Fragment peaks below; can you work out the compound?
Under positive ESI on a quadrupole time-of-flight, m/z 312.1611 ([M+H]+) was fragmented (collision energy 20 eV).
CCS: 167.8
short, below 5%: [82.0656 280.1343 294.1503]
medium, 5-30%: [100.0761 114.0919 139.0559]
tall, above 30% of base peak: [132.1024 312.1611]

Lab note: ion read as [M+H]+, so M = 312.1611 - 1.0073 = 311.1538 Da.
28 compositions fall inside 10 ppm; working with C16H22FNO4 (+1.7 ppm; RDBE 6).
The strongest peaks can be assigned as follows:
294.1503 C16H21FNO3+, loss of water (H2O)
139.0559 C8H8FO+, loss of C8H15NO3
132.1024 C6H14NO2+, loss of C10H9FO2
114.0919 C6H12NO+, loss of C10H11FO3
100.0761 C5H10NO+, loss of C11H13FO3
Result: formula C16H22FNO4, SMILES COc1ccc(CCC(=O)N2CC(OC)CC2CO)cc1F
